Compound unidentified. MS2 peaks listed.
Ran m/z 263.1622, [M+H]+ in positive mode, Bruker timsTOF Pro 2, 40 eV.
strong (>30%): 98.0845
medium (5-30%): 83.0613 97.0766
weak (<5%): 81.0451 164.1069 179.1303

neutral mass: 262.1542
precursor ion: C12H19N6O+
fragments: 98.0845 C5H10N2+, 97.0766 C5H9N2+, 83.0613 C4H7N2+
formula: C12H18N6O
rdbe: 7
groups: tertiary amine; piperazine; pyrazole
smiles: Cc1noc(C2CN(Cc3cc[nH]n3)CCN2C)n1
